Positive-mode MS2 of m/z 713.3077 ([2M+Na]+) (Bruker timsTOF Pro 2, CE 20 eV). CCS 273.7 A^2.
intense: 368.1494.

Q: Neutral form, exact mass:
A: 345.1590
Q: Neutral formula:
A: C20H19N5O
Q: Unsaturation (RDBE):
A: 14
